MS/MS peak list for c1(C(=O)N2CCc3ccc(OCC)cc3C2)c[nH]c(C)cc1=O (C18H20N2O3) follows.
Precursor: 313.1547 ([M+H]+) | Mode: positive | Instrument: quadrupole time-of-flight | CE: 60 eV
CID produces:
67.018  166 (C4H3O+); 77.039  177 (C6H5+); 80.050  533 (C5H6N+); 91.054  149 (C7H7+)
92.050  509 (C6H6N+); 103.055  161 (C8H7+); 105.070  467 (C8H9+); 108.045  318 (C6H6NO+)
121.065  999 (C8H9O+); 133.066  200 (C9H9O+); 136.040  909 (C7H6NO2+); 149.094  198
